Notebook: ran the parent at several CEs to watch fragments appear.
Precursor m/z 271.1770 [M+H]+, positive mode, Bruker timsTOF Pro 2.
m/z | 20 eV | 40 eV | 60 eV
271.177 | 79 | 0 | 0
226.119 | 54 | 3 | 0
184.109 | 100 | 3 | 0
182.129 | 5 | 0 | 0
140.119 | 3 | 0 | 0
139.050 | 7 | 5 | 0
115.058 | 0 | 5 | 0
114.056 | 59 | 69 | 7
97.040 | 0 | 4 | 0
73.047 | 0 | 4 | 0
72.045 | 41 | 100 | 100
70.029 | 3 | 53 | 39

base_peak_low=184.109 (C8H14N3O2+); base_peak_high=72.045 (C3H6NO+)
Question: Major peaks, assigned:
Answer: 226.119 C10H16N3O3+, 184.109 C8H14N3O2+, 114.056 C5H8NO2+, 72.045 C3H6NO+, 70.029 C3H4NO+
Question: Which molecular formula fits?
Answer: C12H22N4O3
Question: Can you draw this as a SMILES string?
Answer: CN(C)C(=O)N1CCN(C(=O)N2CCOCC2)CC1
Question: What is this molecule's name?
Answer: N,N-dimethyl-4-(morpholine-4-carbonyl)piperazine-1-carboxamide
